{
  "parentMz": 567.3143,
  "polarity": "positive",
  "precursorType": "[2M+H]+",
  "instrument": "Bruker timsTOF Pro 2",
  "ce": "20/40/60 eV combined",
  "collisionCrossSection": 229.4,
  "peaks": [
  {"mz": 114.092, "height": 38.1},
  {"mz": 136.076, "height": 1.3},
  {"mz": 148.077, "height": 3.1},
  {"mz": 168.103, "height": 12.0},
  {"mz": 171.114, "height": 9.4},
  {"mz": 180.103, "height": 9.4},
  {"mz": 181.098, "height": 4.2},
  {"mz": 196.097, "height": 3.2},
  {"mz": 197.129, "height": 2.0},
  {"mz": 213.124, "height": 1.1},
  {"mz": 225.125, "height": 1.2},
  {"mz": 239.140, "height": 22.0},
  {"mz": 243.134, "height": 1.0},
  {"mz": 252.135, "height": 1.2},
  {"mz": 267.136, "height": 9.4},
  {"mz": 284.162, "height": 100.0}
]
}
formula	C13H21N3O4
smiles	COCC1(C(N)=O)CCCN1C(=O)C1CN(C(C)=O)C1
name	1-(1-acetylazetidine-3-carbonyl)-2-(methoxymethyl)pyrrolidine-2-carboxamide
